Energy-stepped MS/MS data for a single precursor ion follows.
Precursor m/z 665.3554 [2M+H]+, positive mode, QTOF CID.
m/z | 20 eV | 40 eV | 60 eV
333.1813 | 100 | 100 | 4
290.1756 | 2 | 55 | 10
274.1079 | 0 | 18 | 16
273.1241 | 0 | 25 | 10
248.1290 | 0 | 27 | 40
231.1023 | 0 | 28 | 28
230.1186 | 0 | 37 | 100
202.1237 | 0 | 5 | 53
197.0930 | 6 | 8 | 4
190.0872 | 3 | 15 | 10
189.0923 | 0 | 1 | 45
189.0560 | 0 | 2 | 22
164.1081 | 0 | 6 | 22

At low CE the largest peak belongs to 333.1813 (C18H25N2O4+); by high CE, 230.1186 (C14H16NO2+) is largest.
- Fragment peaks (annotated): 333.1813 C18H25N2O4+; 290.1756 C17H24NO3+; 274.1079 C15H16NO4+; 273.1241 C15H17N2O3+; 248.1290 C14H18NO3+; 231.1023 C14H15O3+; 230.1186 C14H16NO2+; 202.1237 C13H16NO+
- Formula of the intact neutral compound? C18H24N2O4
- Connectivity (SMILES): CCCOc1ccc(C2NC(=O)NC(C)=C2C(=O)OC(C)C)cc1
